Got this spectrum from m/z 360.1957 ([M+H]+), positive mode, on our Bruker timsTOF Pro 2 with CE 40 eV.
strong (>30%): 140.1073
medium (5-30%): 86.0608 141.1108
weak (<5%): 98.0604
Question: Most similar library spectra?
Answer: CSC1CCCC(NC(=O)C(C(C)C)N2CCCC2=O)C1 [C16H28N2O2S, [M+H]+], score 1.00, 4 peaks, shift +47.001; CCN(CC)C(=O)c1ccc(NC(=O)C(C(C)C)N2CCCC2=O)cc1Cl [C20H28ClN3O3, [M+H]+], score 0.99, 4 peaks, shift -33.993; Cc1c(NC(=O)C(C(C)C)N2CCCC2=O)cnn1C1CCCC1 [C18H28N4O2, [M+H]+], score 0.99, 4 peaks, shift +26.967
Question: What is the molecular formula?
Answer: C16H29N3O4S
Question: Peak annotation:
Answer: 140.1073 C8H14NO+, 98.0604 C5H8NO+, 86.0608 C4H8NO+
Question: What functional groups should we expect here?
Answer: amide; lactam; sulfonamide; piperidine
Question: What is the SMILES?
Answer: CC(C)C(C(=O)N(C)C1CCN(S(C)(=O)=O)CC1)N1CCCC1=O
Question: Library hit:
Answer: N-(1-methanesulfonylpiperidin-4-yl)-N,3-dimethyl-2-(2-oxopyrrolidin-1-yl)butanamide
